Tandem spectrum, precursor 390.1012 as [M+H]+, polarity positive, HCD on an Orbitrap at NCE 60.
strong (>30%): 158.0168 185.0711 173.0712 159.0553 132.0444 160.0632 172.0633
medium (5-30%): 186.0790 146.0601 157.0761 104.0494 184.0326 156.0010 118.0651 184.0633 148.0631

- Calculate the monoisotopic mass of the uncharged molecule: 389.0942
- Identify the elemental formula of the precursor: C19H18ClFN3O3+
- What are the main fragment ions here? 185.0711 C11H9N2O+, 173.0712 C10H9N2O+, 159.0553 C9H7N2O+, 158.0168 C7H6ClFN+, 157.0761 C10H9N2+, 146.0601 C9H8NO+, 132.0444 C8H6NO+, 104.0494 C7H6N+
- What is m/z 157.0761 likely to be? C10H9N2+
- Anyone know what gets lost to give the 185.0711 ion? C8H9ClFNO2
- what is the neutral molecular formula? C19H17ClFN3O3
- RDB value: 12
- What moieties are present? lactam; methoxy; aniline nitrogen; benzene ring; aryl fluoride; aryl chloride
- Name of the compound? 1-(3-chloro-4-fluorophenyl)-3-{[2-(methoxymethyl)-1,3-benzoxazol-5-yl]amino}pyrrolidin-2-one
- Candidate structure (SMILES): COCc1nc2cc(NC3CCN(c4ccc(F)c(Cl)c4)C3=O)ccc2o1
